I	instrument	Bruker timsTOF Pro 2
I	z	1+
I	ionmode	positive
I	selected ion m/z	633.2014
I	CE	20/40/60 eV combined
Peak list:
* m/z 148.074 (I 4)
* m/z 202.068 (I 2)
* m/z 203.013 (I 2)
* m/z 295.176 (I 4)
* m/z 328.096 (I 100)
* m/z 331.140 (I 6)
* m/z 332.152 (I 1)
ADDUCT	[2M+Na]+
FORMULA	C16H16FNO4
SMILES	CC(CN(C(=O)c1cc2cc(F)ccc2o1)C1CC1)C(=O)O
NAME	3-[N-cyclopropyl-1-(5-fluoro-1-benzofuran-2-yl)formamido]-2-methylpropanoic acid
